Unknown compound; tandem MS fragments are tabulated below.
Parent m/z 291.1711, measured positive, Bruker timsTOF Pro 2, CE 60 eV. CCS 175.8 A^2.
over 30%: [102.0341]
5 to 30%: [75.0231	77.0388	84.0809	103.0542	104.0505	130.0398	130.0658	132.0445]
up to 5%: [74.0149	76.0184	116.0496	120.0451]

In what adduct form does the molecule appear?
[M+H]+
Exact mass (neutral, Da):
290.1630
Report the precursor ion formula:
C16H23N2O3+
m/z 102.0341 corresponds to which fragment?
C7H4N+
Loss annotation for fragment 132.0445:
C8H17NO2
Formula:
C16H22N2O3
Number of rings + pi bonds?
7
Annotation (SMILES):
CC1(C)COCCN1CC(O)COc1ccc(C#N)cc1
